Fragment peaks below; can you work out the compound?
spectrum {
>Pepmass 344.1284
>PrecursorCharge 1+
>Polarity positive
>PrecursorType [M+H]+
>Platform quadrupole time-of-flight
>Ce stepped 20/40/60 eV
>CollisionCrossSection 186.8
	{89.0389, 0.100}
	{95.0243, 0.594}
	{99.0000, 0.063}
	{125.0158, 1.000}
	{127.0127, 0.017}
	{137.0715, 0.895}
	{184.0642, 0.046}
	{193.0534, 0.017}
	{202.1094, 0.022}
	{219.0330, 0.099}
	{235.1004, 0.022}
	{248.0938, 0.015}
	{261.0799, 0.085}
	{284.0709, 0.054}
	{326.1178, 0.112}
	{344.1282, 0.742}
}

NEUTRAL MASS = 343.1200
PRECURSOR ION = C17H19ClN5O+
FRAGMENTS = 137.0715 C7H9N2O+; 125.0158 C7H6Cl+; 95.0243 C4H3N2O+
DIAGNOSTIC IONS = 125.0158 = chlorobenzyl
FORMULA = C17H18ClN5O
RDBE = 11
GROUPS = amide; benzene ring; pyrazole; aryl chloride
SMILES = n1ccc(NC(=O)c2ccn(C(C)C)n2)n1Cc1cccc(Cl)c1
